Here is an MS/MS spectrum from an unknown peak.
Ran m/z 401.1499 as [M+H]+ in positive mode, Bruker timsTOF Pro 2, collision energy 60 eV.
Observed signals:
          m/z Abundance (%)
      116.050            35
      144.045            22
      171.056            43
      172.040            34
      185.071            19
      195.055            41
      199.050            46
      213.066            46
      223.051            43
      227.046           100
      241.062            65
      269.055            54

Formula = C24H20N2O4
Smiles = O=C1C2C3C=CC(C3)C2C(=O)N1c1cccc(N2C(=O)C3C4C=CC(C4)C3C2=O)c1
